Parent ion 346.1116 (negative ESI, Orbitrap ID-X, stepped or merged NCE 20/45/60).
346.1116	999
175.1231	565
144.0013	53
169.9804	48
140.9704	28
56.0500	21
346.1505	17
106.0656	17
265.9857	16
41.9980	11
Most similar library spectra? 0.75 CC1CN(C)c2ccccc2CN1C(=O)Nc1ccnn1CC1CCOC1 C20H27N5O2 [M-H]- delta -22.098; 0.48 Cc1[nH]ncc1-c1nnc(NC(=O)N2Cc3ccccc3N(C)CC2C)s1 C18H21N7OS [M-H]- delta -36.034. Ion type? [M-H]-. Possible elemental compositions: C18H21NO4S (-0.7 ppm), C11H15F6N5O (+2.3 ppm), C18H19ClFN3O (-3.4 ppm); 37 CHNOPSFCl formulas within 5 ppm. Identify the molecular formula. C18H19ClFN3O. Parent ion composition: C18H18ClFN3O-. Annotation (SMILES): Cc1ccccc1N1CCN(C(=O)Nc2ccc(F)c(Cl)c2)CC1.
